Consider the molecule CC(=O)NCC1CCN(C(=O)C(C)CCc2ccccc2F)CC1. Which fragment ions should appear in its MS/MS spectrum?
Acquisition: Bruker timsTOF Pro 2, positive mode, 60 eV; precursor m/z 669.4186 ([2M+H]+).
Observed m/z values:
msms = [(98.096,14,"C6H12N+"),(157.135,100,"C8H17N2O+")]
